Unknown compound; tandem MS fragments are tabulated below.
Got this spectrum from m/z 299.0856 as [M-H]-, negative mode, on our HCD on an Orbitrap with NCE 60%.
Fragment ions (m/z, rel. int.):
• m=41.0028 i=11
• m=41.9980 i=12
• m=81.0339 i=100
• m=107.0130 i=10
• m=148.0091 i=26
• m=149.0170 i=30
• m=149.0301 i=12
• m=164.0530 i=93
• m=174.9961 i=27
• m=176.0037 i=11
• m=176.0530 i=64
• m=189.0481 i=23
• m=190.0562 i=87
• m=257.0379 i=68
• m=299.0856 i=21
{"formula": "C16H16N2O2S", "groups": "amide; nitrile; furan; thiophene", "smiles": "C(#N)c1c(NC(=O)c2ccc(C)o2)sc2c1CCC(C)C2"}
